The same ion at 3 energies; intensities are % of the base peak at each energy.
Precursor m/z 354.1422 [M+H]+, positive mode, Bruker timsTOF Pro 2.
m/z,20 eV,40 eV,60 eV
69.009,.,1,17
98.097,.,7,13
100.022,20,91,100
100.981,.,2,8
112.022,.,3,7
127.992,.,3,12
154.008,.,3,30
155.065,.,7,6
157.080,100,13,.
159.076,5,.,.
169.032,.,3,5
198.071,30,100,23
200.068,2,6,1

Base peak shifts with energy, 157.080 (C7H13N2S+) first, then 100.022 (C4H6NS+) at the top of the ramp.
Which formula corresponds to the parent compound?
C15H23N5OS2
Name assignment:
1-ethyl-3-[5-(pentan-3-yl)-1,3,4-thiadiazol-2-yl]-1-[2-(1,3-thiazol-2-yl)ethyl]urea
Give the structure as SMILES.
CCC(CC)c1nnc(NC(=O)N(CC)CCc2nccs2)s1
